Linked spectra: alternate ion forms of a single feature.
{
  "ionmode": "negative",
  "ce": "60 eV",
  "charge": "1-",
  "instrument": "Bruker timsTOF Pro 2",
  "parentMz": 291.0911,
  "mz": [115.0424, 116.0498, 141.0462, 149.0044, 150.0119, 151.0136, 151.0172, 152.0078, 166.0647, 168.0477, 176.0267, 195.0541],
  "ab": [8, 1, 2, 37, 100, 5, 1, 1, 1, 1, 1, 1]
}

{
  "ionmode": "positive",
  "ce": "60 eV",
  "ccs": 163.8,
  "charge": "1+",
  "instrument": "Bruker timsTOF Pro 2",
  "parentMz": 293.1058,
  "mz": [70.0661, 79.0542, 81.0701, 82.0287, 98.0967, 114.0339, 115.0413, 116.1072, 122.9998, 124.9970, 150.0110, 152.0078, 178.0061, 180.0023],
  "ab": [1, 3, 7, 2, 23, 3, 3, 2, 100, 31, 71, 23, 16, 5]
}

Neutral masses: 292.0984 from 291.0911 as [M-H]-, 292.0985 from 293.1058 as [M+H]+.
Question: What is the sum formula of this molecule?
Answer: C15H17ClN2O2
Question: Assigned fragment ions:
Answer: from the [M-H]- precursor, 150.0119 C8H5ClN-, 149.0044 C8H4ClN-, 115.0424 C8H5N-
Question: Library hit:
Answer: rac-(3R,6R)-1-(3-chloro-1H-indole-2-carbonyl)-6-methylpiperidin-3-ol
Question: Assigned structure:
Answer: CC1CCC(O)CN1C(=O)c1[nH]c2ccccc2c1Cl
